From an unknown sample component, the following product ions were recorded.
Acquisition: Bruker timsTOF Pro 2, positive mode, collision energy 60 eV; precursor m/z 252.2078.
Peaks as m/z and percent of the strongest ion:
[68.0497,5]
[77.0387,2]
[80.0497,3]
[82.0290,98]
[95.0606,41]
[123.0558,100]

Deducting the [M+H]+ adduct from the precursor gives 252.2078 - 1.0073 = 251.2005 Da.
Candidates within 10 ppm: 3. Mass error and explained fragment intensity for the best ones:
C11H26FN3O2 -1.5 ppm, 0%
C14H25N3O +3.0 ppm, 100%
C7H22FN9 +9.2 ppm, 0%
Record: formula C14H25N3O; mass accuracy +3.0 ppm; RDBE 4; chosen by fragment support.
Going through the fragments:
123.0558 C6H7N2O+, loss of C8H19N
95.0606 C5H7N2+, loss of C9H19NO
82.0290 C4H4NO+, loss of C10H22N2
80.0497 C5H6N+, loss of C9H20N2O
68.0497 C4H6N+, loss of C10H20N2O
The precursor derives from N-ethyl-N-(2-ethylbutyl)-2,5-dimethyl-1H-imidazole-4-carboxamide (C14H25N3O), SMILES CCC(CC)CN(CC)C(=O)c1nc(C)[nH]c1C.
